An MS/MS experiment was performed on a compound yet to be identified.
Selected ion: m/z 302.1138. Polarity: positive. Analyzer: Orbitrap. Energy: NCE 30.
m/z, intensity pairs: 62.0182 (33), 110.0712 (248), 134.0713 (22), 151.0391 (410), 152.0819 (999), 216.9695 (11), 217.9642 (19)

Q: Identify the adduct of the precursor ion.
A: [M+H]+
Q: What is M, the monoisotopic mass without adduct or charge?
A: 301.1063
Q: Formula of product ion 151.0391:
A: C8H7O3+
Q: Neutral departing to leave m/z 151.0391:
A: C7H9N3O
Q: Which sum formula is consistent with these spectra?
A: C15H15N3O4
Q: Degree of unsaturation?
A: 10
Q: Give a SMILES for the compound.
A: COc1ccc(Oc2ncccc2NC(C)=O)c(C(N)=O)c1
